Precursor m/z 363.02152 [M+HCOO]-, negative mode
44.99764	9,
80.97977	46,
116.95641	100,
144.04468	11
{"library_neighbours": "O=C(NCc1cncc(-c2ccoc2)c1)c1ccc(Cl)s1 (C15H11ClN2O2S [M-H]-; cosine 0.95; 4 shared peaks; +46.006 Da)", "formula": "C15H11ClN2O2S", "fragments": "80.97977 C4HS-", "smiles": "N(Cc1ccnc(-c2ccco2)c1)C(=O)c1ccc(Cl)s1", "instrument": "Orbitrap ID-X", "collision_energy": "60% (normalized)"}
